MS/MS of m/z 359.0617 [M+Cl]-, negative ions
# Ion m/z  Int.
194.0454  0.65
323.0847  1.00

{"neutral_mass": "324.0922", "candidate_formulas": "C15H14F2N2O4 (+0.4 ppm), C15H20ClF3S (-1.0 ppm), C16H10F2N6 (-3.7 ppm); 38 CHNOPSFCl formulas within 5 ppm", "formula": "C15H14F2N2O4", "fragments": "323.0847 C15H13F2N2O4-, 194.0454 C9H8NO4-", "groups": "amide, alcohol, methoxy, benzene ring, pyridine, aryl fluoride", "smiles": "O=C(Cn1cc(OC)c(=O)cc1CO)Nc1ccc(F)cc1F", "instrument": "Orbitrap ID-X", "collision_energy": "NCE 15"}
